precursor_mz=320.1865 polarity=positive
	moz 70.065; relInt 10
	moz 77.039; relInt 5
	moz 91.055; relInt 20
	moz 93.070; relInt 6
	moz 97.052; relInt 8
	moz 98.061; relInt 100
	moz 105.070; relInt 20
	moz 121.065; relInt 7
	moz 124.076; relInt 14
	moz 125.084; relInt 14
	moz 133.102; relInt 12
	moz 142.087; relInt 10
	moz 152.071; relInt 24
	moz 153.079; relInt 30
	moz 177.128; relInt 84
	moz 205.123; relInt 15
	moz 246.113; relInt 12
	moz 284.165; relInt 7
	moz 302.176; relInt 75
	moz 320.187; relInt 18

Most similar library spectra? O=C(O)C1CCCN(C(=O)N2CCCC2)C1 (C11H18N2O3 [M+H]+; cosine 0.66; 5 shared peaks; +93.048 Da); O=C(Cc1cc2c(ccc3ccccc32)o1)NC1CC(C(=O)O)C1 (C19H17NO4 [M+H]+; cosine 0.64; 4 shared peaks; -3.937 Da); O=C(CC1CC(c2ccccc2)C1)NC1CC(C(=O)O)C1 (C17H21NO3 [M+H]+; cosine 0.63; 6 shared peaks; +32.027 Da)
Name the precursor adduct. [M+H]+
Neutral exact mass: 319.1784
State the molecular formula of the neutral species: C18H25NO4
Resolved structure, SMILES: CC(Oc1ccc(C(C)(C)C)cc1)C(=O)NC1CC(C(=O)O)C1
MS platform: Bruker timsTOF Pro 2
CE: stepped 20/40/60 eV
Collision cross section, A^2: 187.8
